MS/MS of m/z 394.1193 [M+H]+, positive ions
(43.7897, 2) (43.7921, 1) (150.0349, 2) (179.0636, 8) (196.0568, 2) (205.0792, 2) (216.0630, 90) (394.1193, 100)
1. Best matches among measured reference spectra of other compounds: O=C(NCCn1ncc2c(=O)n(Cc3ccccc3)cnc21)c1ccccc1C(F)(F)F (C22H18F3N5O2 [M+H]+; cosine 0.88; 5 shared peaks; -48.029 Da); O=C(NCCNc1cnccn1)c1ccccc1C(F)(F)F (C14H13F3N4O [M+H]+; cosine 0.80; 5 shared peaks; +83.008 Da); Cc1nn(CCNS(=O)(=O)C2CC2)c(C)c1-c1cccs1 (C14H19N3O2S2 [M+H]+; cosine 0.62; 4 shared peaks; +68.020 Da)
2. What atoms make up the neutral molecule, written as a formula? C19H18F3N3OS
3. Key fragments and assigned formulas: 216.0630 C10H9F3NO+; 179.0636 C9H11N2S+
4. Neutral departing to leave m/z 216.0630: C9H10N2S
5. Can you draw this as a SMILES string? c1csc(-c2c(C)nn(CCNC(=O)c3ccccc3C(F)(F)F)c2C)c1
6. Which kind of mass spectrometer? Orbitrap ID-X
7. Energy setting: NCE 20%
